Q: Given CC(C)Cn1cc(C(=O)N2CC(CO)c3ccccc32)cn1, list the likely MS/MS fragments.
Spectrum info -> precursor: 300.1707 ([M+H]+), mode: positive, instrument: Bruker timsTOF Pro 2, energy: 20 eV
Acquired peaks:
151.0875:999 300.1713:816 132.0816:82 95.0247:59
